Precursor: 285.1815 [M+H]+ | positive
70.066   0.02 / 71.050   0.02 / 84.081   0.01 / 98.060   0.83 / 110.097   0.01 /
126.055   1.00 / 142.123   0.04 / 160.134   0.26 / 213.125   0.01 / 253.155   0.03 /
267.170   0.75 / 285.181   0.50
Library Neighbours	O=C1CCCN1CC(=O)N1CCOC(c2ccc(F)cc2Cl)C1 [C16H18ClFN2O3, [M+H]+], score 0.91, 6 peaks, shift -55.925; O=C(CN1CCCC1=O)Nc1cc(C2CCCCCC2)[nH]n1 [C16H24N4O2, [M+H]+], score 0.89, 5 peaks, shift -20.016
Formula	C14H24N2O4
Precursor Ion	C14H25N2O4+
Fragments	267.170 C14H23N2O3+; 126.055 C6H8NO2+; 98.060 C5H8NO+
Groups	amide, lactam, methoxy, morpholine
Smiles	N1(CC(=O)N2CC(COC)OC(C)(C)C2)CCCC1=O
Instrument	Bruker timsTOF Pro 2
Collision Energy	20 eV
Ccs	168.7
